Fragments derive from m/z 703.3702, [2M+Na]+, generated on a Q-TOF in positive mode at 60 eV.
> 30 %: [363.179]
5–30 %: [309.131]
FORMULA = C19H24N4O2
